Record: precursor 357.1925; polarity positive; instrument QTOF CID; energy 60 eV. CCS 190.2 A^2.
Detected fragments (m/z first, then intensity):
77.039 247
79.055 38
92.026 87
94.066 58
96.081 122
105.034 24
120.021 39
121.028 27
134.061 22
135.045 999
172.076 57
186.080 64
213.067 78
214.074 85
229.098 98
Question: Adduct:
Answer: [M+H]+
Question: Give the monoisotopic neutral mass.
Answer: 356.1848
Question: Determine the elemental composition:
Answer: C19H24N4O3
Question: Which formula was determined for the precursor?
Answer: C19H25N4O3+
Question: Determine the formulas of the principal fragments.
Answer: 229.098 C13H13N2O2+, 214.074 C12H10N2O2+, 213.067 C12H9N2O2+, 96.081 C6H10N+, 77.039 C6H5+
Question: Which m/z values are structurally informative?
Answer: 77.039 = phenyl
Question: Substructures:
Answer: amide, methoxy, tertiary amine, benzene ring, piperidine
Question: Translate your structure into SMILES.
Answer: C=CCNC(=O)CN1CCC(c2noc(-c3ccccc3OC)n2)CC1
